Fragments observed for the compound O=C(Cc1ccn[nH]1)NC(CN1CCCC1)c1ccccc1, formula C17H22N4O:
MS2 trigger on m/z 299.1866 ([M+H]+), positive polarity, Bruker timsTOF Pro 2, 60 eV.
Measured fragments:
> 30 % | 77.040, 81.046, 91.055, 103.055, 105.070
5–30 % | 117.058, 120.082, 130.066
Ion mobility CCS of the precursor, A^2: 172.8
